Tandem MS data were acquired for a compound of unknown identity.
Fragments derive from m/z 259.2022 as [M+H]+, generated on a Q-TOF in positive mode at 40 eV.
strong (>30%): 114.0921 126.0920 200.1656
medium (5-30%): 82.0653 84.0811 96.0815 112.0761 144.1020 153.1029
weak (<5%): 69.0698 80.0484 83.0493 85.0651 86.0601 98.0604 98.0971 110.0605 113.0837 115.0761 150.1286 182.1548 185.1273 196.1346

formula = C13H26N2O3
smiles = CNC(=O)C1(COC)CCCN1CCC(C)(C)O
